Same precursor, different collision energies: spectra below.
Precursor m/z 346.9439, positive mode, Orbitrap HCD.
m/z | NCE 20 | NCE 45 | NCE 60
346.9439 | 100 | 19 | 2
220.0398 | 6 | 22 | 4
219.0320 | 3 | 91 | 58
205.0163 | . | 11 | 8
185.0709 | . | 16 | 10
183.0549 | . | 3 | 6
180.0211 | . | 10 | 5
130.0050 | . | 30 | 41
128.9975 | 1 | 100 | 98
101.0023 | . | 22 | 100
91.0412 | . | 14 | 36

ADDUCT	[M+H]+
FORMULA	C11H8ClIN2O
SMILES	Cc1nc(I)ccc1Oc1ccnc(Cl)c1
